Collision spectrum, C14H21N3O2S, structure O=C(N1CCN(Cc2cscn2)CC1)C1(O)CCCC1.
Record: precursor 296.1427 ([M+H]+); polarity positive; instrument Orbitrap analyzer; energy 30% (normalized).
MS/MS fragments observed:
{"productMz": [184.0905, 296.1435, 95.0491, 85.0647, 278.1328, 98.0061, 138.0915, 210.0699],
 "int": [100, 9, 7, 6, 4, 4, 4, 3],
 "ann": ["C8H14N3S+", "C14H22N3O2S+", "C6H7O+", "C5H9O+", "C14H20N3OS+", "C4H4NS+", "C8H12NO+", "C9H12N3OS+"]}
